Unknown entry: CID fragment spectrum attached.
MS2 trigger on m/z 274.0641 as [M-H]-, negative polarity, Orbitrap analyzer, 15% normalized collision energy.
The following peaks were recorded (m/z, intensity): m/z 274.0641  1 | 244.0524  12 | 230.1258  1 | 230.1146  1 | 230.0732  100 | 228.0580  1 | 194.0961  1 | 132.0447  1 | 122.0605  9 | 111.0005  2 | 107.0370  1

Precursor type [M-H]-; M(neutral) = 274.0641 + 1.0073 = 275.0714 Da.
Elemental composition C15H14ClNO2 (+0.3 ppm, RDBE 9), picked from 16 formulas within 5 ppm.
Sub-formulas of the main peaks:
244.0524 C14H11ClNO-, loss of formaldehyde (CH2O)
230.0732 C14H13ClN-, loss of carbon dioxide (CO2)
122.0605 C7H8NO-, loss of C8H5ClO
Bond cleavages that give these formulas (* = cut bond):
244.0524 *C(=O)C(Nc1ccccc1*)c1ccc(Cl)cc1
230.0732 *C(Nc1ccccc1C)c1ccc(Cl)cc1
Identified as Cc1ccccc1NC(C(=O)O)c1ccc(Cl)cc1 (molecular formula C15H14ClNO2).
